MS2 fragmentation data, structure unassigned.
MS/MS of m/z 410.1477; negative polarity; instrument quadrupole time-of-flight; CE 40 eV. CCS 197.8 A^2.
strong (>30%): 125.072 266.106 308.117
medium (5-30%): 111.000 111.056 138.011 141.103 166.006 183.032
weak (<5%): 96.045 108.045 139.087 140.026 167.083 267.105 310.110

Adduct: [M+HCOO]-
Formula: C18H24ClN3O3
Smiles: CC(=O)N1CCC(NC(=O)N2CCC(O)C2c2ccc(Cl)cc2)CC1
